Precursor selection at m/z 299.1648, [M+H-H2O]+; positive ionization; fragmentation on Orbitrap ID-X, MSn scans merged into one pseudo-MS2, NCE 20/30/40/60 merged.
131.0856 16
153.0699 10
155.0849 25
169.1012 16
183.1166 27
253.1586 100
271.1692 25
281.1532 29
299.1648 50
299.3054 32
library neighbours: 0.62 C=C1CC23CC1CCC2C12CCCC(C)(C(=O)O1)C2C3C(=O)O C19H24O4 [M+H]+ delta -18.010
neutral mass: 316.1675
formula: C19H24O4
class: Dicarboxylic acids and derivatives
groups: lactone, alcohol
smiles: C=CC1(C)C=C2C(=O)OC(=O)C3=C(CCCC3(C)C)C2(O)CC1
